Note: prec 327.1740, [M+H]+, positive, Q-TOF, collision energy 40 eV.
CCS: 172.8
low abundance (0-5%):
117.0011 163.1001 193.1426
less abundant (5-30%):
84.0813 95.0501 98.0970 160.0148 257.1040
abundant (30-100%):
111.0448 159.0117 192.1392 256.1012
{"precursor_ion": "C16H27N2O3S+", "fragments": "256.1012 C12H18NO3S+, 159.0117 C6H7O3S+, 98.0970 C6H12N+, 95.0501 C6H7O+, 84.0813 C5H10N+", "neutral_losses": "C4H9N (pyrrolidine) to 256.1012", "diagnostic_ions": "84.0813 = tetrahydropyridinium (piperidine type)", "formula": "C16H26N2O3S", "smiles": "Cc1cc(S(=O)(=O)N2CCC(CN3CCCC3)CC2)c(C)o1"}
